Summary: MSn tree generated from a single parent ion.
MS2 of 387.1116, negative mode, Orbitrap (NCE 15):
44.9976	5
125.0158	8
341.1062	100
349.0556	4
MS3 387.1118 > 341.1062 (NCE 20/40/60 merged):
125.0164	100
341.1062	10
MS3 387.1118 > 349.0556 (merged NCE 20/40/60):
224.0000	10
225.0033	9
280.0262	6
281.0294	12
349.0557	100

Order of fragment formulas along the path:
C20H20ClN2O4- -(CH2O2)-> C19H18ClN2O2-
Question: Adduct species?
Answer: [M+HCOO]-
Question: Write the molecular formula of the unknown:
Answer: C19H19ClN2O2
Question: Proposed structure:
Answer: c1ccc(Cl)c(CC(=O)Nc2ccc3c(c2)CCC(=O)N3CC)c1
Question: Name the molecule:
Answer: 2-(2-chlorophenyl)-N-(1-ethyl-2-oxo-1,2,3,4-tetrahydroquinolin-6-yl)acetamide
